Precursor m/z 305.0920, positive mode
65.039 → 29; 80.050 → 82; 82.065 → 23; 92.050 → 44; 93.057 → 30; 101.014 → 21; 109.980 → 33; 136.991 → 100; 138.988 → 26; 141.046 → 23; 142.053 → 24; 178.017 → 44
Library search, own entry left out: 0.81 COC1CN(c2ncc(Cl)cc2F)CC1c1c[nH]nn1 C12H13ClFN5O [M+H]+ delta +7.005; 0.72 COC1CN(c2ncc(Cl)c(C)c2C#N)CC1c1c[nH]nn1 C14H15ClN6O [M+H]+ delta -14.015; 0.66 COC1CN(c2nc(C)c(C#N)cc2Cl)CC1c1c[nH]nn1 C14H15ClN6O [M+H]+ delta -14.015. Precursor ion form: [M+H]+. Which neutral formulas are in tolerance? C13H13ClN6O (+2.6 ppm), C13H21ClN2S2 (+4.1 ppm), C9H17N6O2PS (-7.9 ppm), C10H17ClN6OS (-8.5 ppm); 64 CHNOPSFCl formulas within 10 ppm. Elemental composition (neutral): C13H13ClN6O. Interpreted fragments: 178.017 C8H5ClN3+; 136.991 C6H2ClN2+; 80.050 C5H6N+. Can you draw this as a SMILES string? COC1CN(c2ncc(C#N)cc2Cl)CC1c1c[nH]nn1. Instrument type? Bruker timsTOF Pro 2. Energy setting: 60 eV. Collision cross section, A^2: 167.3.
